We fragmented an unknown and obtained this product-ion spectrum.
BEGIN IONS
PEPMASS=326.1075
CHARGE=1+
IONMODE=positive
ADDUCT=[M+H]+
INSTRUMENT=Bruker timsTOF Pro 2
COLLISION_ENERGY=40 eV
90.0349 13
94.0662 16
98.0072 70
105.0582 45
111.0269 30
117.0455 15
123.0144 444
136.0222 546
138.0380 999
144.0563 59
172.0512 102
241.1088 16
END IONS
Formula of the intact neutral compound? C16H15N5OS. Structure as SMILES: O=C(NC(c1nccs1)C1CC1)c1cccc(-n2cncn2)c1.
